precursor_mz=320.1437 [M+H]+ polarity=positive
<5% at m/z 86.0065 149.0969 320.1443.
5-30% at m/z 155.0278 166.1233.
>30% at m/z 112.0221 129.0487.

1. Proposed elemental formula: C16H21N3O2S
2. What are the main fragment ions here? 166.1233 C10H16NO+, 155.0278 C6H7N2OS+, 129.0487 C5H9N2S+, 112.0221 C5H6NS+, 86.0065 C3H4NS+
3. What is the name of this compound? 1-[1-(3-methylphenoxy)propan-2-yl]-3-[1-(1,3-thiazol-2-yl)ethyl]urea
4. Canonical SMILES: Cc1cccc(OCC(C)NC(=O)NC(C)c2nccs2)c1
5. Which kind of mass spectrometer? Bruker timsTOF Pro 2
6. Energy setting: 20 eV
7. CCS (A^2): 174.1
